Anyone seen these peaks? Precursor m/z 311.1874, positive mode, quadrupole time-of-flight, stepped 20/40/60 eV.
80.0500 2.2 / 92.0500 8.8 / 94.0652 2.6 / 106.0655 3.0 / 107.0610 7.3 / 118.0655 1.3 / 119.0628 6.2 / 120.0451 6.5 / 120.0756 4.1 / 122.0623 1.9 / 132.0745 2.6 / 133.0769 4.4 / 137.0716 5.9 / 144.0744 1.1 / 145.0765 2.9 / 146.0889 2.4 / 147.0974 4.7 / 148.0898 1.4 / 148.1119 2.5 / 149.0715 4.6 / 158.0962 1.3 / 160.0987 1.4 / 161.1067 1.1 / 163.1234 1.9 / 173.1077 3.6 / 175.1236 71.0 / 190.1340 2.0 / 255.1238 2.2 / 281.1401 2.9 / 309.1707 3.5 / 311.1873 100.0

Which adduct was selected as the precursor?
[M+H]+
Which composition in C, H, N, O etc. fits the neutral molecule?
C18H22N4O
Label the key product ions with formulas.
175.1236 C11H15N2+, 107.0610 C6H7N2+, 92.0500 C6H6N+
Predicted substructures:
amide; pyridine; piperidine
SMILES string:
Cc1ccc(C(=O)NCc2ccc(N3CCCCC3)nc2)cn1
